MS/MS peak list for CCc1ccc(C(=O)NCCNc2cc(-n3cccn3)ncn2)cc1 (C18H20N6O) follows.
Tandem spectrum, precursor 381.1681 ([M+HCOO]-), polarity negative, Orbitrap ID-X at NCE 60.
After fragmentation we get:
160.0619[100]
148.0761[2] C9H10NO-
133.0512[9]
44.9977[20]
41.9980[3] CNO-
